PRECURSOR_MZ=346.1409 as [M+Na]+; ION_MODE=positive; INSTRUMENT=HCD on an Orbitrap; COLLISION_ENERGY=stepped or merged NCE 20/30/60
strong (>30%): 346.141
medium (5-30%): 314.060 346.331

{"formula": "C20H21NO3"}
